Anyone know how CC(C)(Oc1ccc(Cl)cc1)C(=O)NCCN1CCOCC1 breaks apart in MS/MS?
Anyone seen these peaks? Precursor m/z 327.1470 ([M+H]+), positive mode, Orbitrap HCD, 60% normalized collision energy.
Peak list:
strong (>30%): 98.060 [C5H8NO+] 100.075 [C5H10NO+] 113.083 [C6H11NO+]
medium (5-30%): 69.033 [C4H5O+] 112.075 [C6H10NO+] 114.091 [C6H12NO+]
weak (<5%): 200.152 [C10H20N2O2+]
